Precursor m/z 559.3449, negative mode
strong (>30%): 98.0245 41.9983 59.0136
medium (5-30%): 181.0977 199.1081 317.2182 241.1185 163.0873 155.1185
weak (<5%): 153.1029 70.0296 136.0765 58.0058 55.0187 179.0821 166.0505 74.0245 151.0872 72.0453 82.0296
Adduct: [M-H]-
Formula: C25H48N6O8
Precursor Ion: C25H47N6O8-
Fragments: 98.0245 C4H4NO2-, 59.0136 C2H3O2-, 41.9983 CNO-
Np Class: Fatty acids / Fatty amides
Smiles: CC(=O)N(O)CCCCCNC(=O)CCC(=O)N(O)CCCCCNC(=O)CCC(=O)N(O)CCCCCN
Name: deferoxamine
Main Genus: Streptomyces
Instrument: Orbitrap ID-X, MSn scans merged into one pseudo-MS2
Collision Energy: NCE 20/30/40/60 merged
